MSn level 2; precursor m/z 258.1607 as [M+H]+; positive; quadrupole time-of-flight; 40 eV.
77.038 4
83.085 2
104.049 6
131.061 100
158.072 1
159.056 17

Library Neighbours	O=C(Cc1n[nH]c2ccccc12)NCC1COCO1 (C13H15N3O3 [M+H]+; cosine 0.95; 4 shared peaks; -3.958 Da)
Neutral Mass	257.1528
Formula	C15H19N3O
Fragments	159.056 C9H7N2O+; 131.061 C8H7N2+; 77.038 C6H5+
Smiles	O=C(Cc1n[nH]c2ccccc12)NC1CCCCC1
Name	N-cyclohexyl-2-(1H-indazol-3-yl)acetamide
